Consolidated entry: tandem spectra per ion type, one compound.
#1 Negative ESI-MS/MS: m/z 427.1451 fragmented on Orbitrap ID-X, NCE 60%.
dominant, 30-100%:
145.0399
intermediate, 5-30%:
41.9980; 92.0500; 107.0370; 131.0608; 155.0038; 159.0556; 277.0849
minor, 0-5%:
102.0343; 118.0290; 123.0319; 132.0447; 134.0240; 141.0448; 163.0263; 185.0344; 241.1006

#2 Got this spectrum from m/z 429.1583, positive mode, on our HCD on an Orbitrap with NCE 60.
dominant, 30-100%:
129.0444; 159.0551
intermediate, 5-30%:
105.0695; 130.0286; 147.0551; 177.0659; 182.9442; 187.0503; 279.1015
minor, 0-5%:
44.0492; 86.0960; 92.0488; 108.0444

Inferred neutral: 428.1524 from 427.1451 as [M-H]-; 428.1510 from 429.1583 as [M+H]+
Proposed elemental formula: C21H24N4O4S. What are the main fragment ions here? from the [M+H]+ precursor, 187.0503 C10H7N2O2+, 159.0551 C9H7N2O+, 147.0551 C8H7N2O+, 130.0286 C8H4NO+, 129.0444 C8H5N2+. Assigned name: N-{4-[butyl(methyl)sulfamoyl]phenyl}-2-(4-oxoquinazolin-3(4H)-yl)acetamide. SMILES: CCCCN(C)S(=O)(=O)c1ccc(NC(=O)Cn2cnc3ccccc3c2=O)cc1.
